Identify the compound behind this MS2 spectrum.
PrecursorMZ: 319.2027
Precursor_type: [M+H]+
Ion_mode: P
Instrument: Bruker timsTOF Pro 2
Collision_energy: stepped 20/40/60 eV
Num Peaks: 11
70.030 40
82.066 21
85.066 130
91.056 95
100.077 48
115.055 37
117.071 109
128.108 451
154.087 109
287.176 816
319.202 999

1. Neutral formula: C18H26N2O3
2. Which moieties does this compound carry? methoxy; urea; benzene ring; morpholine
3. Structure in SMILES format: COCC(Cc1ccccc1)NC(=O)N1CCOC2(CCC2)C1
